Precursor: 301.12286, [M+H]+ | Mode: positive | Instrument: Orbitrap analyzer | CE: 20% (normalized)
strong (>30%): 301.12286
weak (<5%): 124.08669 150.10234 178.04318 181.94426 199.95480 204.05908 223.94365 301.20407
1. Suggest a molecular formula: C14H16N6S
2. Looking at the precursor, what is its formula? C14H17N6S+
3. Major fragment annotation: 124.08669 C6H10N3+
4. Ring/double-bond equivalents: 10
5. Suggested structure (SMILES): Cn1ccnc1N1CCN(c2nc3cnccc3s2)CC1
